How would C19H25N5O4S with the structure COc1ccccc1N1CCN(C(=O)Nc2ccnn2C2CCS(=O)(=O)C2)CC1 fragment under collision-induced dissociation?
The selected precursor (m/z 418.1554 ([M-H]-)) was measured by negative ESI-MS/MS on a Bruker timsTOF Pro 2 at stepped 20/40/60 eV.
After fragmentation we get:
INTENSE, 30-100%: m/z 300.1475 [C15H18N5O2-], 108.0208 [C4H2N3O-]
MODERATE, 5-30%: m/z 418.1564 [C19H24N5O4S-], 177.1039 [C10H13N2O-]
Ion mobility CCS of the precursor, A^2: 205.8
